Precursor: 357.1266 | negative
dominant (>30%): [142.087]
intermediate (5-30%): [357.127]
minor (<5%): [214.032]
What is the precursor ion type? [M-H]-
Monoisotopic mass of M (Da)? 358.1351
Which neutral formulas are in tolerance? C13H23N6O2PS (-0.6 ppm), C21H23ClO3 (+0.8 ppm), C18H24ClFO4 (-2.3 ppm), C19H22N2O3S (-3.5 ppm), C13H28FN2O2PS2 (+7.0 ppm); 93 CHNOPSFCl formulas within 10 ppm
MolecularFormula: C19H22N2O3S
Product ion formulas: 142.087 C7H12NO2-
Compound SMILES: CC1CCC(C(=O)O)CN1C(=O)Cc1csc(Cc2ccccc2)n1
Record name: 1-[2-(2-benzyl-1,3-thiazol-4-yl)acetyl]-6-methylpiperidine-3-carboxylic acid
Instrument: Bruker timsTOF Pro 2
Collision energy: 20 eV
CCS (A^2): 196.4
